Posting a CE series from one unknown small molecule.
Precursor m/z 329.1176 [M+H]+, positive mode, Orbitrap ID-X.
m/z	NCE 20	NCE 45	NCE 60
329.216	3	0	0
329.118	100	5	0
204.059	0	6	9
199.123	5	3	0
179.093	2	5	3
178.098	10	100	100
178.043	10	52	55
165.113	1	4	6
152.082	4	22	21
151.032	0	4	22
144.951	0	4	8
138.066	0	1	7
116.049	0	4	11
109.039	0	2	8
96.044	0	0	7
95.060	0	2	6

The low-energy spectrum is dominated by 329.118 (C15H17N6OS+), the high-energy spectrum by 178.098 (C9H12N3O+).
FRAGMENTS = 178.098 C9H12N3O+, 178.043 C8H8N3S+, 152.082 C7H10N3O+
FORMULA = C15H16N6OS
SMILES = COc1ccnc(N2CCN(c3ncnc4ccsc34)CC2)n1
